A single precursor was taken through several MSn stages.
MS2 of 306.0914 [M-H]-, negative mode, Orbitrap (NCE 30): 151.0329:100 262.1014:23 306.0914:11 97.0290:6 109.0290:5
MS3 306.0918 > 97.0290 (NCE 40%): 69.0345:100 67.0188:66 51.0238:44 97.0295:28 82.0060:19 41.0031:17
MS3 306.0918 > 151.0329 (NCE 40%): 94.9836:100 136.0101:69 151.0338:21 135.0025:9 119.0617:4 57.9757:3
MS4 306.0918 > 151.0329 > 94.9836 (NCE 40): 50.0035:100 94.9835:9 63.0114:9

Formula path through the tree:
C14H16N3O3S- -(C9H11N3OS)-> C5H5O2-
C14H16N3O3S- -(C7H9NO3)-> C7H7N2S-
Question: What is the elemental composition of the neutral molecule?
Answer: C14H17N3O3S
Question: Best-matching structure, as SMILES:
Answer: Cc1nn(C)c2sc(C(=O)N3CCC(CC(=O)O)C3)cc12
